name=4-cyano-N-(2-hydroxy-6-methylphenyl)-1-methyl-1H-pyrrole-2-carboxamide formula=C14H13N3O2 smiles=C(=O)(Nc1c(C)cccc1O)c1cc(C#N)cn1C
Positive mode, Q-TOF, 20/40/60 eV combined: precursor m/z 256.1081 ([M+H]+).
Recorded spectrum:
[78.034:0.204] (C5H4N+)
[105.045:0.159] (C6H5N2+)
[133.040:1.000] (C7H5N2O+)
Ion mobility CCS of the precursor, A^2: 161.7
